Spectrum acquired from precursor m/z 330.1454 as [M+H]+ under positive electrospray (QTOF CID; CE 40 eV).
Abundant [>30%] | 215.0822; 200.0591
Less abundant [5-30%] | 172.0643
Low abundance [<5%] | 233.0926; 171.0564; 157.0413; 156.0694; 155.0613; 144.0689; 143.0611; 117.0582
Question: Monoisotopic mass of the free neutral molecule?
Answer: 329.1376
Question: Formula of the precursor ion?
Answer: C17H20N3O4+
Question: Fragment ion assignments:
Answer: 215.0822 C12H11N2O2+; 200.0591 C11H8N2O2+; 172.0643 C10H8N2O+
Question: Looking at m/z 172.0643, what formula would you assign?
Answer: C10H8N2O+
Question: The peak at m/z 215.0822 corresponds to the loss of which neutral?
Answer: C5H9NO2
Question: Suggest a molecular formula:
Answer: C17H19N3O4
Question: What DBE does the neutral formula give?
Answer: 10
Question: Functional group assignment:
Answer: carboxylic acid, amide, methoxy, benzene ring, pyrrolidine, pyrazole
Question: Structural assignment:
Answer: COc1ccc(C)cc1-n1ccc(C(=O)N2CCCC2C(=O)O)n1
